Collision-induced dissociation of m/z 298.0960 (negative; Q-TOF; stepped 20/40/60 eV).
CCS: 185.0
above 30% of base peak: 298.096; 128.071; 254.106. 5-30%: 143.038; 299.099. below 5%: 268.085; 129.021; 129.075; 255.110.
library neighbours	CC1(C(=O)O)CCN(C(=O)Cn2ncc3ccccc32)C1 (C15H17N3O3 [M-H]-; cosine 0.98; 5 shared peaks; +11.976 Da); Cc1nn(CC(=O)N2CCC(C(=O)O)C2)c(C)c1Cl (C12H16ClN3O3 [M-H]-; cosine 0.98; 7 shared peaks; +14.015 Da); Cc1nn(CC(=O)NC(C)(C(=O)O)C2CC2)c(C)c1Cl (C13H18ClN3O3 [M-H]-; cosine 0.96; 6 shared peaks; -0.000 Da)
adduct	[M-H]-
formula	C13H18ClN3O3
fragments	254.106 C12H17ClN3O-, 143.038 C6H8ClN2-, 128.071 C6H10NO2-
neutral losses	CO2 (carbon dioxide) to 254.106
rdbe	6
smiles	Cc1nn(CC(=O)N2CCC(C)(C(=O)O)C2)c(C)c1Cl
